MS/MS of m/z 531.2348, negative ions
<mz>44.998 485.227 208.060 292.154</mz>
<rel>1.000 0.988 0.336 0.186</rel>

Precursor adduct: [M+HCOO]-. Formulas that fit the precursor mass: C26H34N2O7 (0.0 ppm), C22H39ClN6S2 (0.0 ppm), C20H41ClFN4O2PS (+1.1 ppm), C18H38N4O9S (+1.3 ppm), C22H42Cl2FN2O2P (+4.3 ppm); 101 CHNOPSFCl formulas within 5 ppm. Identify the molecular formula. C26H34N2O7. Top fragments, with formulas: 485.227 C26H33N2O7-. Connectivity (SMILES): COc1cc(CNC(=O)C2(C)CCN(C(=O)c3cc(OC)c(OC)c(OC)c3)CC2)cc(OC)c1. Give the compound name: N-[(3,5-DIMETHOXYPHENYL)METHYL]-4-METHYL-1-(3,4,5-TRIMETHOXYBENZOYL)PIPERIDINE-4-CARBOXAMIDE. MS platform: Orbitrap ID-X, MSn scans merged into one pseudo-MS2. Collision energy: stepped or merged NCE 15/20/40/60.
